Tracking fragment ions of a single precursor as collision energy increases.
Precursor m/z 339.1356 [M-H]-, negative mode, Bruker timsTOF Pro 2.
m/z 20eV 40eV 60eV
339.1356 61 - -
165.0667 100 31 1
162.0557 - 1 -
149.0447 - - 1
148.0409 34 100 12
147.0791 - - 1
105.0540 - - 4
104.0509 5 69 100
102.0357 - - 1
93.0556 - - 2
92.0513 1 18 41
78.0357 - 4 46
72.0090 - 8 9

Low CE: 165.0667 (C8H9N2O2-) most intense. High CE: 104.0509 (C7H6N-) most intense.
{"formula": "C19H20N2O4", "smiles": "O=C(Cc1ccc2c(c1)CCCO2)NC(Cc1ccncc1)C(=O)O"}
